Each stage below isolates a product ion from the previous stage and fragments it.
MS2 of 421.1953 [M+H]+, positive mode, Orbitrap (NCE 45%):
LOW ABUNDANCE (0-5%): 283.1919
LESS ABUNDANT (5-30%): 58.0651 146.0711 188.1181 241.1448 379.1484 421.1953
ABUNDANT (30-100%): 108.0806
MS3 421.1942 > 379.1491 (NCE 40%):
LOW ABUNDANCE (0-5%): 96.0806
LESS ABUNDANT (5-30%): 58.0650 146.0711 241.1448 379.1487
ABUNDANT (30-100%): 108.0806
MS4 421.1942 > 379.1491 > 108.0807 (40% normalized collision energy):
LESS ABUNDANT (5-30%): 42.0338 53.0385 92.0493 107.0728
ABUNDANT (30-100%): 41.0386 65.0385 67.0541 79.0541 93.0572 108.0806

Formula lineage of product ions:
C20H24F3N6O+ -(C3H6)-> C17H18F3N6O+ -(C10H8F3N5O)-> C7H10N+
FORMULA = C20H23F3N6O
SMILES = CC(C)n1c(N2CC3CN(Cc4nnc(C(F)(F)F)o4)CC3C2)nc2ccccc21
